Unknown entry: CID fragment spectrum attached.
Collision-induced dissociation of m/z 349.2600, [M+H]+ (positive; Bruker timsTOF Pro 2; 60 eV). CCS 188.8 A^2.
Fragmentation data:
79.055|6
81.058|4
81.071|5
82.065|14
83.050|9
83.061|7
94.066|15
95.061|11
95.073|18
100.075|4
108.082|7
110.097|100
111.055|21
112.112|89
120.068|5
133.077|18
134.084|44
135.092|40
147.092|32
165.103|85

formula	C19H32N4O2
smiles	Cn1ccnc1C1OCCC1CN1CCC(CN2CCOCC2)CC1
